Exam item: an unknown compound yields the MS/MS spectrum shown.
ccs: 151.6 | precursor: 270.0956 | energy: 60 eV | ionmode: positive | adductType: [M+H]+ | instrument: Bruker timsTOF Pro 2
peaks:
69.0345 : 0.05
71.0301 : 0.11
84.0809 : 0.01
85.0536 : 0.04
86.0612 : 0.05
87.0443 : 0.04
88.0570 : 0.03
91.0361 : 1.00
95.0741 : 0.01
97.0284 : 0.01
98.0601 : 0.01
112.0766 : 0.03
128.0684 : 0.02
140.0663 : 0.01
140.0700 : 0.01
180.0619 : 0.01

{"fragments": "91.0361 C4H5F2+; 86.0612 C4H8NO+; 71.0301 C4H4F+", "formula": "C10H14F3NO4", "groups": "carboxylic acid; amide; trifluoromethyl", "smiles": "OC(=O)C1CCC(C(=O)NCCCC(F)(F)F)O1"}
